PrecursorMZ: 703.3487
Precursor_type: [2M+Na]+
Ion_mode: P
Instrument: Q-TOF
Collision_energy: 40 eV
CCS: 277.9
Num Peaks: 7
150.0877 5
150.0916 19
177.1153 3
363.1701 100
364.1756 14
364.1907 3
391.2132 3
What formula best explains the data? C20H24N2O3. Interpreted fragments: 150.0916 C9H12NO+. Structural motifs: carboxylic acid; amide; benzene ring; pyrrolidine. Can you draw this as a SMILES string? CCn1c(C)cc(C(=O)N2CC(C(=O)O)C(c3ccccc3)C2)c1C.
